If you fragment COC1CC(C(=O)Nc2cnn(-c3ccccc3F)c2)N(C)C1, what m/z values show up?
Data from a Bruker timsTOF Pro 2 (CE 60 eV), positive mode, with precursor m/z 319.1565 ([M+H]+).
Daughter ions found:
strong (>30%): 82.065 [C5H8N+]
medium (5-30%): 67.042 [C4H5N+] 114.092 [C6H12NO+]
weak (<5%): 80.049 [C5H6N+]
CCS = 175.6
